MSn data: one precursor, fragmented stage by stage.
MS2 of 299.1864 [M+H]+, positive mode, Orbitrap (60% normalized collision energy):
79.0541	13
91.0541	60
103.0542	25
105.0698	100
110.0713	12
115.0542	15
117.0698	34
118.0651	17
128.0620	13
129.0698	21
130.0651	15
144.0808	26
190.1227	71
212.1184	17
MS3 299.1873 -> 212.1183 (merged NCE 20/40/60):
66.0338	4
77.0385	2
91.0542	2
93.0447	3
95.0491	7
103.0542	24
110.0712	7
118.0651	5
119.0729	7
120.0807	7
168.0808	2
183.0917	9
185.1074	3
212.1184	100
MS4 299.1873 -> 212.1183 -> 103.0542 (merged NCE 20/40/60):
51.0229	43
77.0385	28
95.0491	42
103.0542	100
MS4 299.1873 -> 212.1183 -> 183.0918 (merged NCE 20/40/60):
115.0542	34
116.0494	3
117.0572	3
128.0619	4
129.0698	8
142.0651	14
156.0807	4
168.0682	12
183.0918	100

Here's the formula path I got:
C17H23N4O+ -(C4H9NO)-> C13H14N3+ -(C5H7N3)-> C8H7+
C17H23N4O+ -(C4H9NO)-> C13H14N3+ -(CH3N)-> C12H11N2+
FORMULA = C17H22N4O
SMILES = c1c(C)ncnc1NC(CN1CCOCC1)c1ccccc1
